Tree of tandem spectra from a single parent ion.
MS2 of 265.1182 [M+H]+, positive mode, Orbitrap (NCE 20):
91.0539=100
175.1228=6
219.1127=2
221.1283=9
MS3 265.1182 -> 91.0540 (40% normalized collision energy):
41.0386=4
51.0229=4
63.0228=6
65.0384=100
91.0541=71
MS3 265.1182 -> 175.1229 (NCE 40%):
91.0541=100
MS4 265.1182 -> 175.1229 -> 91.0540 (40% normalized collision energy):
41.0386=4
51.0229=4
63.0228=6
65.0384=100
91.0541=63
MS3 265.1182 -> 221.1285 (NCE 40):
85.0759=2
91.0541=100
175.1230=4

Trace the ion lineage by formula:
C13H17N2O4+ -(C6H10N2O4)-> C7H7+
C13H17N2O4+ -(C2H2O4)-> C11H15N2+ -(C4H8N2)-> C7H7+
C13H17N2O4+ -(CO2)-> C12H17N2O2+
Question: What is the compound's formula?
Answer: C13H16N2O4
Question: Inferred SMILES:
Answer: O=C(O)C1CN(C(=O)OCc2ccccc2)CCN1
